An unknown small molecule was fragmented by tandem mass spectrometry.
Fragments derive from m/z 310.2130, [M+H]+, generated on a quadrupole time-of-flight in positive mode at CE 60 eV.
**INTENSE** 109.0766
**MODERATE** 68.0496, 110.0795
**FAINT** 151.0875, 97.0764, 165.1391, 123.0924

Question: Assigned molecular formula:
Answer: C16H27N3O3
Question: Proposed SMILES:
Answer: Cc1nn(CC(C)C)c(C)c1CCC(=O)NC(C)CC(=O)O
